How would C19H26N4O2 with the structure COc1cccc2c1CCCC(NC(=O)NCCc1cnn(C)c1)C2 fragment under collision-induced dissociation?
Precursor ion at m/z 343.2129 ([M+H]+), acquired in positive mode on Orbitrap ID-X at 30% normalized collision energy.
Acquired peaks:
109.076 → 100 (C6H9N2+), 126.102 → 24 (C6H12N3+), 138.127 → 3, 152.082 → 4 (C7H10N3O+), 153.071 → 4, 175.112 → 83 (C12H15O+), 203.118 → 6 (C12H15N2O+)
